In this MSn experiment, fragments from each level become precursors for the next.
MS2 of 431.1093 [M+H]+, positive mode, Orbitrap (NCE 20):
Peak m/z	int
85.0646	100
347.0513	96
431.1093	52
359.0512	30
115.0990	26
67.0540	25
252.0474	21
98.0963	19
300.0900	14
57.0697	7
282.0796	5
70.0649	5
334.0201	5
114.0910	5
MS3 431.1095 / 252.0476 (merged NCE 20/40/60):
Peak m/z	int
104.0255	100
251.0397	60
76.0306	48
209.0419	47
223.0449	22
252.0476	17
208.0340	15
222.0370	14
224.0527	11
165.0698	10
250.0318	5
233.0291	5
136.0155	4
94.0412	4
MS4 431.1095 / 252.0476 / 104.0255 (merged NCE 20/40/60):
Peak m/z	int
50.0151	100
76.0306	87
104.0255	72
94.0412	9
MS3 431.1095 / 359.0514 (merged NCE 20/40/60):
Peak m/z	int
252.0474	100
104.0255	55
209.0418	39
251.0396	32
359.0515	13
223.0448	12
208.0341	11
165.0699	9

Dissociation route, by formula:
C21H23N2O4S2+, minus C6H13NO3S gives C15H10NOS+, minus C8H6NS gives C7H4O+
C21H23N2O4S2+, minus C4H8O gives C17H15N2O3S2+
{"formula": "C21H22N2O4S2", "class": "Benzene and substituted derivatives / Benzenesulfonamides", "smiles": "CN(CC1CCCO1)S(=O)(=O)c1ccc(C(=O)Nc2ccc3sccc3c2)cc1"}
